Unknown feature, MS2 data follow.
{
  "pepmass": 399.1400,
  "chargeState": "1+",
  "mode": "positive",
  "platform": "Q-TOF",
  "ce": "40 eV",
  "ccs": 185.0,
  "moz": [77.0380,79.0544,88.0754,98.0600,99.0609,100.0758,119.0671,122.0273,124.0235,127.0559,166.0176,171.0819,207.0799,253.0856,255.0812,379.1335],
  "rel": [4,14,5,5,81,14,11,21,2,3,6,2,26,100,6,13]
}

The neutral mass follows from [M+H]+ as 399.1400 - 1.0073 = 398.1327 Da.
Elemental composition C15H24F2N2O6S (+1.0 ppm, RDBE 4), picked from 160 formulas within 10 ppm.
Interpreting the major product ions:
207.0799 C7H15N2O3S+, loss of C8H10F2O3
122.0273 C3H8NO2S+, loss of C12H17F2NO4
100.0758 C5H10NO+, loss of C10H15F2NO5S; methylene-morpholinium
99.0609 C6H8F+, loss of C9H17FN2O6S
79.0544 C6H7+, loss of C9H18F2N2O6S
Proposed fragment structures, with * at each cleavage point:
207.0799 *CN(CC1CN(*)CCO1)S(C)(=O)=O
122.0273 *CN(C*)S(C)(=O)=O
100.0758 *CC1CN(*)CCO1
Spectrum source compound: N(CC(=O)O)(CC1CN(C(=O)C2CCC(F)(F)CC2)CCO1)S(C)(=O)=O, C15H24F2N2O6S.
